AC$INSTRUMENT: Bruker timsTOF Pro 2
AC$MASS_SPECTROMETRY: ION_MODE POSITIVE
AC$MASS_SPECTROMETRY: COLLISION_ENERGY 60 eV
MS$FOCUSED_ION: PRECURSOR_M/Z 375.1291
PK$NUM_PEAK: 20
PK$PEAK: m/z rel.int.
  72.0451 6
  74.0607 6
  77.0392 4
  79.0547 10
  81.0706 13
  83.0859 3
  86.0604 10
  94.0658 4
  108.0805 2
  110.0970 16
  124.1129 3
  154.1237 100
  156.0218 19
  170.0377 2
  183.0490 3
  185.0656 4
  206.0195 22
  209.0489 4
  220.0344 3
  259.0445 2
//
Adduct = [M+H]+
Formula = C17H21ClF2N2O3
Precursor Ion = C17H22ClF2N2O3+
Name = N-[3-chloro-4-(difluoromethoxy)phenyl]-2-(octahydro-2H-1,4-benzoxazin-4-yl)acetamide
Smiles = O=C(CN1CCOC2CCCCC21)Nc1ccc(OC(F)F)c(Cl)c1
